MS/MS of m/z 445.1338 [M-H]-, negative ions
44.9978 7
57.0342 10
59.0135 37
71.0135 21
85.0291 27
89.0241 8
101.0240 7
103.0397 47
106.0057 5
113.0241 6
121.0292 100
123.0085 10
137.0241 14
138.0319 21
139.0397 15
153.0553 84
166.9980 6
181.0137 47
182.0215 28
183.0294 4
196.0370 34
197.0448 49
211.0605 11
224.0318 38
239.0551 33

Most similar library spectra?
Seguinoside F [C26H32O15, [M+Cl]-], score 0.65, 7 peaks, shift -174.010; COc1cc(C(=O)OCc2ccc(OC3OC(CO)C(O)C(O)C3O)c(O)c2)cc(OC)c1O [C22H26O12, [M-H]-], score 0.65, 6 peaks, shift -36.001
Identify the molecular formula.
C19H26O12
To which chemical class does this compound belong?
Tannins / Hydrolyzable tannins
Which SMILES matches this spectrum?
O(C)c1cc(C(=O)OCC2OC(OC(C)(C)C(=O)O)C(O)C(O)C2O)cc(OC)c1O
Which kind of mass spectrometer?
Orbitrap ID-X
CE:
NCE 60
